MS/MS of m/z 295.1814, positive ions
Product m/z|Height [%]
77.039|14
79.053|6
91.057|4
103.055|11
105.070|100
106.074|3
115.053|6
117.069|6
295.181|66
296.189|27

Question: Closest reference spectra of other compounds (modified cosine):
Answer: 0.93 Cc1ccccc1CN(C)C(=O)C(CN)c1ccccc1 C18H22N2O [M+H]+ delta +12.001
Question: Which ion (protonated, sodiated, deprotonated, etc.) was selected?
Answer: [M+H-CH3OH]+
Question: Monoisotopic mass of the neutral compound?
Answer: 326.1994
Question: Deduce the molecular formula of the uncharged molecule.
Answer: C20H26N2O2
Question: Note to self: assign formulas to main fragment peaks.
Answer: 117.069 C9H9+; 115.053 C9H7+; 105.070 C8H9+; 103.055 C8H7+; 79.053 C6H7+; 77.039 C6H5+
Question: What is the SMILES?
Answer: c1c(C)cccc1CNC(=O)N(C)C(COC)Cc1ccccc1
Question: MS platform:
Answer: Bruker timsTOF Pro 2
Question: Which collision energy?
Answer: stepped 20/40/60 eV
Question: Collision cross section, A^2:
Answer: 173.1
